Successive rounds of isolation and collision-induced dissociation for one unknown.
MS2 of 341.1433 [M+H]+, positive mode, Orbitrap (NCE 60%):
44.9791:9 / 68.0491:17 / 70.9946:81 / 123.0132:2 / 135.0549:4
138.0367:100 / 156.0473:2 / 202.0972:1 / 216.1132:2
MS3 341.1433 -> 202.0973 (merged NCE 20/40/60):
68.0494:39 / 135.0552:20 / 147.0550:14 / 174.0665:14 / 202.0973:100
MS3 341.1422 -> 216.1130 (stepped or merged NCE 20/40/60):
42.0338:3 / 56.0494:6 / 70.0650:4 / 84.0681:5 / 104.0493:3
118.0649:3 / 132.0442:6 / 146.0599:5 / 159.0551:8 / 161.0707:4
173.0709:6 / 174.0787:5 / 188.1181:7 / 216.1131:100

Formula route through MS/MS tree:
C18H21N4OS+ -(C7H9NS)-> C11H12N3O+
C18H21N4OS+ -(C6H7NS)-> C12H14N3O+
Formula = C18H20N4OS
Smiles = c1ccc2nc(N3CCN(Cc4csc(C5CC5)n4)CC3)oc2c1
